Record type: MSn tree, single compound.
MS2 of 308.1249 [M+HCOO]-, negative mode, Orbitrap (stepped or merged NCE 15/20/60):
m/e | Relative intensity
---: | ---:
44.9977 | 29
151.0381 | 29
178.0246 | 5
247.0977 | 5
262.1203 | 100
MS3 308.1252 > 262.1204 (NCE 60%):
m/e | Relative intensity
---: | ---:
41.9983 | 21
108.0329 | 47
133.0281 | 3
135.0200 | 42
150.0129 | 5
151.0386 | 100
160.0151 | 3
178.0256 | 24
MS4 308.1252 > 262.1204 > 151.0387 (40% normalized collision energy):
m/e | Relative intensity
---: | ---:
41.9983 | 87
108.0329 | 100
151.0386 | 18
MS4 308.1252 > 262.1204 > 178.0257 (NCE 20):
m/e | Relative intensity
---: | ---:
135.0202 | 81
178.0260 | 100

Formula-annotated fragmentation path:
C14H18N3O5- -(CH2O2)-> C13H16N3O3- -(C7H11O)-> C6H5N3O2-
C14H18N3O5- -(CH2O2)-> C13H16N3O3- -(C6H12)-> C7H4N3O3-
Provide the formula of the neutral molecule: C13H17N3O3
SMILES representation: COc1ncc(NC(=O)C2CC2(C)C)cc1C(N)=O
